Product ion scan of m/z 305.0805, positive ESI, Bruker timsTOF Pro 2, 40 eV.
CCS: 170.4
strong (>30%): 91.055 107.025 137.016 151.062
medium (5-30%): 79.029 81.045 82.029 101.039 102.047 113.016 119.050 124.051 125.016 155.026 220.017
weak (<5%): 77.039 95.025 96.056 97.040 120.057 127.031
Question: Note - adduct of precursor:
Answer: [M+H]+
Question: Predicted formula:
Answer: C14H13ClN4O2
Question: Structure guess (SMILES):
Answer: Cc1noc2ncnc(NC(CO)c3cccc(Cl)c3)c12
